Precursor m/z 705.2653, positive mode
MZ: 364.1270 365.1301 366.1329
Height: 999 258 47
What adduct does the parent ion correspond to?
[2M+Na]+
Provide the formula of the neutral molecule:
C18H19N3O4
Assign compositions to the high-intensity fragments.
364.1270 C18H19N3NaO4+
MS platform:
Bruker timsTOF Pro 2
Which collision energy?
20/40/60 eV combined
Collision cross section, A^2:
253.8
